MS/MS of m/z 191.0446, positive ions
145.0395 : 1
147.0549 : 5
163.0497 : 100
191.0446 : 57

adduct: [M+H]+
neutral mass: 190.0378
candidate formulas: C6H10ClF3O (+0.5 ppm), C5H10F3O2P (+1.4 ppm), C7H8F2N2S (-1.6 ppm), C9H6N2O3 (-2.7 ppm)
formula: C9H6N2O3
fragments: 163.0497 C8H7N2O2+; 147.0549 C8H7N2O+
neutral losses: CO (carbon monoxide) to 163.0497, CO2 (carbon dioxide) to 147.0549
smiles: C(=O)(O)c1ccc2c(=O)[nH]ccc2n1
instrument: Orbitrap ID-X
collision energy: 20% (normalized)
